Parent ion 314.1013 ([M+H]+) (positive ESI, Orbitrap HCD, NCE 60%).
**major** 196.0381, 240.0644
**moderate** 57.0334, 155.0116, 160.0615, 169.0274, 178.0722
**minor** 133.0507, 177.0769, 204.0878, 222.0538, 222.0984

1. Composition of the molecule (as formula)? C12H16ClN5O3
2. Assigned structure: OC(CO)Cn1cnc(Cl)c2nc(N3CCOCC3)nc1-2
